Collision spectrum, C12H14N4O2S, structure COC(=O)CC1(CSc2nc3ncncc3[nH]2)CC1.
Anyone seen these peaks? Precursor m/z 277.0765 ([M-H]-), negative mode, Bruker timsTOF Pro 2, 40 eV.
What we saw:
[
183.0676 = 0.02
151.0082 = 1.00 = C5H3N4S-
150.0006 = 0.41
148.9927 = 0.03 = C5HN4S-
122.9890 = 0.11 = C6H3OS-
119.0363 = 0.14 = C5H3N4-
95.9789 = 0.03
92.0256 = 0.03
]
CCS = 162.2
